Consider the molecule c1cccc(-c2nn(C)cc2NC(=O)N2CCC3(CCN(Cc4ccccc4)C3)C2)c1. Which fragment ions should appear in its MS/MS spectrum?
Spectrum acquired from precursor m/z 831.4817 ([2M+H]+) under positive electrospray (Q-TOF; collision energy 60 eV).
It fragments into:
	91.054 (78) [C7H7+]
	127.123 (29) [C7H15N2+]
	153.103 (75) [C8H13N2O+]
	200.082 (70) [C11H10N3O+]
	217.171 (80) [C14H21N2+]
	243.150 (840) [C15H19N2O+]
	290.129 (73) [C18H16N3O+]
	416.246 (999) [C25H30N5O+]
CCS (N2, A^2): 283.3
